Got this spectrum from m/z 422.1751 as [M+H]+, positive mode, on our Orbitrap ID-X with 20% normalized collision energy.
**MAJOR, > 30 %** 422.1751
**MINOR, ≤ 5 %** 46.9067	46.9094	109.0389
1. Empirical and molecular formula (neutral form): C21H23N7OS
2. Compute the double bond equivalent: 14
3. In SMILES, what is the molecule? Cc1cccc(-c2nc3sc(N4CCCCC4)nn3c2NC(=O)c2ccnn2C)c1
